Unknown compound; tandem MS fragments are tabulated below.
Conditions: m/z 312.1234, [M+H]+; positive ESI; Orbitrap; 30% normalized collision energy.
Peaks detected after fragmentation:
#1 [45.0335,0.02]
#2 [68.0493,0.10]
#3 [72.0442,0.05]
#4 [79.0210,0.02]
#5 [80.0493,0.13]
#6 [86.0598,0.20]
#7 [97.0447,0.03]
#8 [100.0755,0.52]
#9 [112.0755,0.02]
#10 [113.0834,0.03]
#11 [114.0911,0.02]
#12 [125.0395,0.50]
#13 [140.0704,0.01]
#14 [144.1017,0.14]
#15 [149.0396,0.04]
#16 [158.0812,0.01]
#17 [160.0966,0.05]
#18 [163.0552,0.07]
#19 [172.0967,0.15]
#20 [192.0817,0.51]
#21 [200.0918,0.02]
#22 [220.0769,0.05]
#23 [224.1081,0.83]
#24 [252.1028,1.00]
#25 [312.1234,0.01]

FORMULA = C15H18FNO5
SMILES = O=C(OC)C1CC(OC)CN1C(=O)COc1ccc(F)cc1
